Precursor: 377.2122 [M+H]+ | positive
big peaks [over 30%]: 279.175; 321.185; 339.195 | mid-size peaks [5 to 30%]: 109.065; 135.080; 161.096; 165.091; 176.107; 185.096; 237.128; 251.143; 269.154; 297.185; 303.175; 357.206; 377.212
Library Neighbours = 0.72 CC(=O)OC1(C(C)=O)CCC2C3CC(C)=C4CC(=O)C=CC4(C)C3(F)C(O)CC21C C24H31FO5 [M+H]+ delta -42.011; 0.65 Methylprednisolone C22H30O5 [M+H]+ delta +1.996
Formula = C22H29FO4
Rdbe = 8
Class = Lipids and lipid-like molecules > Steroids and steroid derivatives > Pregnane steroids
Smiles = CC12C=CC(=O)C=C1C(C)CC1C3CCC(O)(C(C)=O)C3(C)CC(O)C12F
Name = fluorometholone
Instrument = Orbitrap ID-X
Collision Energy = NCE 15%
